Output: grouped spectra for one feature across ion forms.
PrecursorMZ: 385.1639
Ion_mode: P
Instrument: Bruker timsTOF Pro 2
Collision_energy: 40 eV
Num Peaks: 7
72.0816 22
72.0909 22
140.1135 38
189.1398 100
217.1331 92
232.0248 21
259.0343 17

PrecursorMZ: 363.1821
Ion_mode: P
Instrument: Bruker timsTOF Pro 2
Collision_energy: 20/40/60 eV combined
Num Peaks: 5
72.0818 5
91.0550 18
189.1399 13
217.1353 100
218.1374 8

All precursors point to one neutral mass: 362.1747 from 385.1639 as [M+Na]+; 362.1748 from 363.1821 as [M+H]+.
Question: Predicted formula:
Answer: C21H22N4O2
Question: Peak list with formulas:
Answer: from the [M+H]+ precursor, 217.1353 C13H17N2O+; 189.1399 C12H17N2+; 91.0550 C7H7+; 72.0818 C4H10N+
Question: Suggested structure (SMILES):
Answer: CN(Cc1noc(-c2ccccc2)n1)C1CCN(Cc2ccccc2)C1=O
